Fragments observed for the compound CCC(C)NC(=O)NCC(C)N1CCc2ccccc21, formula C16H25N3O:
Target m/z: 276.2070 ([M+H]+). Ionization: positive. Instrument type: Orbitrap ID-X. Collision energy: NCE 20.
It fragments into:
58.065 = 0.04 C3H8N+
101.071 = 0.02 C4H9N2O+
146.096 = 0.07 C10H12N+
157.134 = 1.00 C8H17N2O+
160.112 = 0.17 C11H14N+
177.139 = 0.37 C11H17N2+
203.118 = 0.41 C12H15N2O+
276.208 = 0.11 C16H26N3O+
